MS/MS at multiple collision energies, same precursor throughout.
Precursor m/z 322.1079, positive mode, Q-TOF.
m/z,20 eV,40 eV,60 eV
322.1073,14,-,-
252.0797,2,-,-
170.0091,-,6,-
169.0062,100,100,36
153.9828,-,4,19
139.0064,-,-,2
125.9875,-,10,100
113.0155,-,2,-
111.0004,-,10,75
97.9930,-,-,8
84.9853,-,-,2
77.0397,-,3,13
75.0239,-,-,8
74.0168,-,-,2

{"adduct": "[M+H]+", "fragments": "169.0062 C8H6ClO2+; 111.0004 C6H4Cl+; 77.0397 C6H5+", "formula": "C14H16ClN5O2", "smiles": "COc1ccc(Cl)cc1C(=O)N1CCCC(c2nnn[nH]2)C1", "name": "1-(5-chloro-2-methoxybenzoyl)-3-(1H-1,2,3,4-tetrazol-5-yl)piperidine"}
